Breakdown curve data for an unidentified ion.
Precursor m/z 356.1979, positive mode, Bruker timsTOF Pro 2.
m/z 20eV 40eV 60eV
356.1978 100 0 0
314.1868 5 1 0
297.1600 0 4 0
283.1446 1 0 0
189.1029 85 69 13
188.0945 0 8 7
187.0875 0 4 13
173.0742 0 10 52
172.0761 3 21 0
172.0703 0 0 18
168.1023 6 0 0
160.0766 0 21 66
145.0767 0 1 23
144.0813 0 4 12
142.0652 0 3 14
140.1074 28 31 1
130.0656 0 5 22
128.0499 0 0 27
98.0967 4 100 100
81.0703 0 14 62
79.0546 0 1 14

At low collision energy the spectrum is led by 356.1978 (C20H26N3O3+); at high energy, 98.0967 (C6H12N+) takes over.
{"adduct": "[M+H]+", "fragments": "189.1029 C11H13N2O+; 187.0875 C11H11N2O+; 172.0761 C11H10NO+; 160.0766 C10H10NO+; 145.0767 C9H9N2+; 144.0813 C10H10N+; 142.0652 C10H8N+; 140.1074 C8H14NO+", "formula": "C20H25N3O3", "smiles": "COc1cc(CNC(=O)C(NC(C)=O)C2CCCC2)c2ccccc2n1"}
